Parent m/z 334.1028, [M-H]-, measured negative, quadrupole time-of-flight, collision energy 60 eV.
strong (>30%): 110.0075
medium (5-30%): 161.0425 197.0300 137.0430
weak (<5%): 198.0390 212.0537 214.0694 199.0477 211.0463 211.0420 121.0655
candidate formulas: C9H22ClN3O8 (+1.6 ppm), C19H17N3OS (+2.5 ppm), C13H22NO7P (-9.9 ppm); 70 CHNOPSFCl formulas within 10 ppm
formula: C19H17N3OS
rdbe: 13
groups: amide; benzene ring; pyridine
smiles: Cc1ccc(Sc2ncccc2C(=O)Nc2ccncc2)cc1C
name: 2-[(3,4-dimethylphenyl)sulfanyl]-N-(pyridin-4-yl)pyridine-3-carboxamide
